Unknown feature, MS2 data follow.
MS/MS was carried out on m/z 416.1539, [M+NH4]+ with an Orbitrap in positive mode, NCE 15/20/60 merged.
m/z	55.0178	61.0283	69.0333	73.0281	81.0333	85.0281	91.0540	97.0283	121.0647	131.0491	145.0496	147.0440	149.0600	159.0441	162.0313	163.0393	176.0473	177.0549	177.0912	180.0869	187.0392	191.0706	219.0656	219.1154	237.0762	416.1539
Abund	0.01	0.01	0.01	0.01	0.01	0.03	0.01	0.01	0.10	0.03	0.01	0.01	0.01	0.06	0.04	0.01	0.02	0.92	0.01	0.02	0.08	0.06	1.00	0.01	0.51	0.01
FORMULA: C18H22O10
SMILES: COc1cc2occc2c(OC2OC(CO)C(O)C(O)C2O)c1CCC(=O)O
